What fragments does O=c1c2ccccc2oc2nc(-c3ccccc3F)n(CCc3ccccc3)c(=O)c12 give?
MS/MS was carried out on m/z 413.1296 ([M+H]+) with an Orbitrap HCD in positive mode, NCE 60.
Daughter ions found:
#mz	height	Ion
79.054	11.8	C6H7+
95.049	3.5
103.054	8.1	C8H7+
105.069	100.0	C8H9+
309.067	2.4	C17H10FN2O3+
